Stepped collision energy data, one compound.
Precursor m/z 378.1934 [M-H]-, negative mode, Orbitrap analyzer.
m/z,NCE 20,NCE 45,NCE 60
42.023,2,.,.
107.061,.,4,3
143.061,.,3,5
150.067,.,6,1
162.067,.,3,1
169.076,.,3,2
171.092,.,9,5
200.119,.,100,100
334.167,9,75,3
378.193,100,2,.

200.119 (C12H14N3-) becomes the base peak at high energy, while 378.193 (C21H24N5O2-) holds that role at low energy.
- Composition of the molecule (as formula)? C21H25N5O2
- Tentative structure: CC1Cc2c(C(=O)N3CCC(c4c[nH]c5ncccc45)CC3)n[nH]c2C(C)O1
